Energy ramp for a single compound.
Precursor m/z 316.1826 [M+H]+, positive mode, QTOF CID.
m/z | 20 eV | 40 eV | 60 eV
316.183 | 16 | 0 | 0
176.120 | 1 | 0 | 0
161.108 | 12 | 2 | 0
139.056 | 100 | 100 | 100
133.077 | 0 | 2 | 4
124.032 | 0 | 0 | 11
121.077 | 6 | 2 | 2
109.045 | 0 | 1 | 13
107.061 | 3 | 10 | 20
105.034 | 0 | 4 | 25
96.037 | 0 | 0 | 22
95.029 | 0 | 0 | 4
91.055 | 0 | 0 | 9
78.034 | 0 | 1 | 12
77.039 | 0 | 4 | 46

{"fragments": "139.056 C8H8FO+; 109.045 C7H6F+; 107.061 C6H7N2+; 105.034 C7H5O+; 96.037 C6H5F+; 78.034 C5H4N+; 77.039 C6H5+", "formula": "C18H22FN3O", "smiles": "COc1ccc(CNC2CCN(c3ccccn3)CC2)cc1F"}
